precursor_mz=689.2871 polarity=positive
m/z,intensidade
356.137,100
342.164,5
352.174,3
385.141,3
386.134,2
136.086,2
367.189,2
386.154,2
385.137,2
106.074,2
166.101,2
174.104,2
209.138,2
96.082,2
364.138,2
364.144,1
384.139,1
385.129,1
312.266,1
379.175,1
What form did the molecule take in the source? [2M+Na]+. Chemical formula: C20H19N3O2. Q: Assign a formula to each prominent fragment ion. 356.137 C20H19N3NaO2+. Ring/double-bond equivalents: 13. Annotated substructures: amide; nitrile; benzene ring. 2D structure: CC1(NC(=O)CNC(=O)c2ccc(C#N)cc2)Cc2ccccc2C1. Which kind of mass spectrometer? Bruker timsTOF Pro 2. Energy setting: 20/40/60 eV combined.
